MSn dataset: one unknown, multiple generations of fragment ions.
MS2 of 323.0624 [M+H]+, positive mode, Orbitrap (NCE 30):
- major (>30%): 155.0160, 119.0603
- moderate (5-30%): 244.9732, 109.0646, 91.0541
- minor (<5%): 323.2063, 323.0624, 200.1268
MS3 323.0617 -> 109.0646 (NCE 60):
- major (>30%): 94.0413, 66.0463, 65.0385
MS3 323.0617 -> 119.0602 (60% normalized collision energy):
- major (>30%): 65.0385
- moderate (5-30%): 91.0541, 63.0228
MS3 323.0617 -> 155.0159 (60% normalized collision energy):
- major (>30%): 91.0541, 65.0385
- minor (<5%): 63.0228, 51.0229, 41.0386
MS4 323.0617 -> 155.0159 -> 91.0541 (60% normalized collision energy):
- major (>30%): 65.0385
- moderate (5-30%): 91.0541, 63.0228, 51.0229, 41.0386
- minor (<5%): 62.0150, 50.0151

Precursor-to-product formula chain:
C15H16ClN2O2S+ -(C8H9ClO2S)-> C7H7N2+
C15H16ClN2O2S+ -(C8H9ClN2)-> C7H7O2S+ -(O2S)-> C7H7+
Suggest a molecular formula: C15H15ClN2O2S. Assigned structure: CN=C(NS(=O)(=O)c1ccc(C)cc1)c1ccc(Cl)cc1.
